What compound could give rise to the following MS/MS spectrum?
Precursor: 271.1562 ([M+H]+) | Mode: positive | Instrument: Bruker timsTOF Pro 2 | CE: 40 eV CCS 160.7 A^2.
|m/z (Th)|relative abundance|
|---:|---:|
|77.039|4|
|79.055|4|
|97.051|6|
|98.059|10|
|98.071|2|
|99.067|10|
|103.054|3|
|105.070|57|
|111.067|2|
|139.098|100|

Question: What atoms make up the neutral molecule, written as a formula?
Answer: C15H18N4O
Question: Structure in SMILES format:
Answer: Cc1ccc(CC(=O)Nc2nnc(C)n2C2CC2)cc1
